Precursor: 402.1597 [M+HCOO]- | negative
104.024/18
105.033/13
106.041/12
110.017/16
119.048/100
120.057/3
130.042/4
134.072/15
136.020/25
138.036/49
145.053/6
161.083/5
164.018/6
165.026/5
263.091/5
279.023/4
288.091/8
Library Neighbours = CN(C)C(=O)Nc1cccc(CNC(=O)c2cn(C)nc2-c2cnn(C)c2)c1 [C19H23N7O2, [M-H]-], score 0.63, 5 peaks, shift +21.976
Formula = C18H20FN5O2
Precursor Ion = C19H21FN5O4-
Groups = amide, benzene ring, pyrazole, aryl fluoride
Smiles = CCOc1ccc(CNC(=O)c2cn(C)nc2-c2cnn(C)c2)cc1F
Instrument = Bruker timsTOF Pro 2
Collision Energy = 60 eV
Ccs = 273.3
